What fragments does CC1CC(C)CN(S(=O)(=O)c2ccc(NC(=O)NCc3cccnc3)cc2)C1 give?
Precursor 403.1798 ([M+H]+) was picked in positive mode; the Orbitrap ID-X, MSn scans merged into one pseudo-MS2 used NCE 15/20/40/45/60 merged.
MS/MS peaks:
strong (>30%): 53.0385 [C4H5+] 65.0384 [C5H5+] 80.0494 [C5H6N+] 92.0492 [C6H6N+] 93.0571 [C6H7N+] 108.0442 112.1119 [C7H14N+] 135.0551 [C7H7N2O+] 403.1793 [C20H27N4O3S+]
medium (5-30%): 70.0649 [C4H8N+] 98.0961 [C6H12N+] 110.0598 114.1274 [C7H16N+] 156.0112 [C6H6NO2S+] 290.0595 [C13H12N3O3S+]
weak (<5%): 55.0541 [C4H7+] 66.0463 [C5H6+] 67.0415 [C4H5N+] 109.0757 [C6H9N2+] 226.0979 [C13H12N3O+]
